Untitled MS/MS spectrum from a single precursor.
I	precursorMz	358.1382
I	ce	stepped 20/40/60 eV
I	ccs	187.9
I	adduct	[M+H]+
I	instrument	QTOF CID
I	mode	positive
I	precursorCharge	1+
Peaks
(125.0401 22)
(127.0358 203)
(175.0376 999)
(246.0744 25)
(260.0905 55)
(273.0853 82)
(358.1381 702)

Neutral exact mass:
357.1300
Ion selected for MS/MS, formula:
C16H19F3N3O3+
Anyone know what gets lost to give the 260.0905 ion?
C4H6N2O
Neutral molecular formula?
C16H18F3N3O3
Anyone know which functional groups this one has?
phenol; tertiary amine; benzene ring; morpholine; trifluoromethyl
Structure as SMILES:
CCc1nnc(C2CN(Cc3cc(O)cc(C(F)(F)F)c3)CCO2)o1
